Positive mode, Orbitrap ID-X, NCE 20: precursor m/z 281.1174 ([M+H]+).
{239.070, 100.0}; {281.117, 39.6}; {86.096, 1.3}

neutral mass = 280.1099
candidate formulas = C10H18ClFN4O2 (-0.4 ppm), C18H16O3 (+0.6 ppm), C16H18F2S (+1.4 ppm), C12H17N4O2P (+4.3 ppm); 15 CHNOPSFCl formulas within 5 ppm
formula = C18H16O3
rdbe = 11
class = Isoflavonoids / Isoflav-2-enes
smiles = CC(C)Oc1ccc2c(=O)c(-c3ccccc3)coc2c1
name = ipriflavone
